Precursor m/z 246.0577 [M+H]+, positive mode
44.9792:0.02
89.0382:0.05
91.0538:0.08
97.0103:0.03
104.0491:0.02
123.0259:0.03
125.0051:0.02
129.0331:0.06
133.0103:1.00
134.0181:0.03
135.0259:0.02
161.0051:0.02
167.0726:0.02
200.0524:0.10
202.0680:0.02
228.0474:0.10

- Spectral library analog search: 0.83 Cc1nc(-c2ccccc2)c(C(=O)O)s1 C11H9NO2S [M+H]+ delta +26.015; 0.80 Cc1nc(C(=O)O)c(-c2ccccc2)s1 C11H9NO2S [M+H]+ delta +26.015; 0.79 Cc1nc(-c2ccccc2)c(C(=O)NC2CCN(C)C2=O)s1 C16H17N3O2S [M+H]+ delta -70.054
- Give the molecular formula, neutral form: C13H11NO2S
- Propose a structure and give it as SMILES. O=C(O)c1sc(C2CC2)nc1-c1ccccc1
- Instrument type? Orbitrap ID-X
- Energy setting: NCE 45
